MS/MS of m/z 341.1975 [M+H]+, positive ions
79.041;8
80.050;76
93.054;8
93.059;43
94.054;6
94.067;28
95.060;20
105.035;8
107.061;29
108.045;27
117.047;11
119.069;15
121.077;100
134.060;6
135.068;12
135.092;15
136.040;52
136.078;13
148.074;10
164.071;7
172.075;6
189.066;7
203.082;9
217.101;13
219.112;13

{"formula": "C19H24N4O2", "fragments": "136.040 C7H6NO2+; 121.077 C7H9N2+; 80.050 C5H6N+", "rdbe": "10", "smiles": "CCOc1cccc(CC(=O)N2CCN(c3ccncc3)C(C)C2)n1", "name": "2-(6-ethoxypyridin-2-yl)-1-[3-methyl-4-(pyridin-4-yl)piperazin-1-yl]ethan-1-one", "instrument": "Bruker timsTOF Pro 2", "collision_energy": "60 eV", "ccs": "178.1"}
